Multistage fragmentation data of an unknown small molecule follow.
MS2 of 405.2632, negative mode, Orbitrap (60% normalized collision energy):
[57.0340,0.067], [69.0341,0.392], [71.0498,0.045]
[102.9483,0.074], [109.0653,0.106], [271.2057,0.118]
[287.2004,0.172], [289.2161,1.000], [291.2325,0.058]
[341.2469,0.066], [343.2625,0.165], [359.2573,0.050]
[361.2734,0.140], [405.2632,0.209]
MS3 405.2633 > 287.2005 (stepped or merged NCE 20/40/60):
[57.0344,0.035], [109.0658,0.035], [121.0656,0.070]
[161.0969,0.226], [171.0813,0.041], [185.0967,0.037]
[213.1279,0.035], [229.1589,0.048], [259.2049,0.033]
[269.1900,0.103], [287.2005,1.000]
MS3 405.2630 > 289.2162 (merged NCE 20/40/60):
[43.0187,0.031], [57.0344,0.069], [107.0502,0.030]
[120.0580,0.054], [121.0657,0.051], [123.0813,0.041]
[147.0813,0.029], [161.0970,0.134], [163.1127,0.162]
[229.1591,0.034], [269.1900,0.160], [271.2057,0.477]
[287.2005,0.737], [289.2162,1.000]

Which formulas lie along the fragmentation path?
C24H37O5- -(C5H10O3)-> C19H27O2-
C24H37O5- -(C5H8O3)-> C19H29O2-
Precursor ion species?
[M-H]-
Which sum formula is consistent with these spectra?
C24H38O5
Compound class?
Steroids and steroid derivatives / Bile acids, alcohols and derivatives
Biosynthetic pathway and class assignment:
Terpenoids; Steroids; Cholane steroids
Name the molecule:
7 alpha,12alpha-Dihydroxy-3-ketocholanic acid
Q: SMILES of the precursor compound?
C12C(O)CC3CC(=O)CCC3(C)C1CC(O)C1(C)C(C(C)CCC(=O)O)CCC21
